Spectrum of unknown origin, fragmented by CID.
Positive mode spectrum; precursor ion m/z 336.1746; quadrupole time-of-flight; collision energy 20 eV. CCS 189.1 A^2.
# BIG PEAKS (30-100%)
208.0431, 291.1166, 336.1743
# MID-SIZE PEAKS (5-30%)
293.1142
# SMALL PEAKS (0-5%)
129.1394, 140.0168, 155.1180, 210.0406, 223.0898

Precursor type [M+H]+; M(neutral) = 336.1746 - 1.0073 = 335.1673 Da.
36 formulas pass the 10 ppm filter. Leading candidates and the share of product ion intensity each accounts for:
C15H19F2N7 +1.0 ppm, 89%
C11H24F3N3O5 +1.5 ppm, 89%
C17H25N3O2S +1.7 ppm, 94%
C17H25N3O2S is favoured by the fragmentation data (+1.7 ppm; RDBE 7).
Which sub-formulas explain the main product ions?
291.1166 C15H19N2O2S+, loss of dimethylamine or ethylamine (C2H7N)
208.0431 C10H10NO2S+, loss of C7H16N2
155.1180 C8H15N2O+, loss of C9H11NOS
140.0168 C6H6NOS+, loss of C11H20N2O
In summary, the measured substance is Cc1cc(NC(=O)C2CC2)sc1C(=O)NCC(C1CC1)N(C)C, of composition C17H25N3O2S.
